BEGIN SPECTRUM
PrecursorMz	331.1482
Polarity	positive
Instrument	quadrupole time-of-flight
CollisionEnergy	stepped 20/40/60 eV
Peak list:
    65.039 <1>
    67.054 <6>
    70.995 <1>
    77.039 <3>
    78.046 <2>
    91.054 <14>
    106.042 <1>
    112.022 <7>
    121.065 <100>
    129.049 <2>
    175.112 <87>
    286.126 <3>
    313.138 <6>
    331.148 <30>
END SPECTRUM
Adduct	[M+H]+
Formula	C18H22N2O2S
Groups	amide; methoxy; benzene ring; thiazole
Smiles	COc1cccc(C2(C(=O)NCc3csc(C)n3)CCCC2)c1
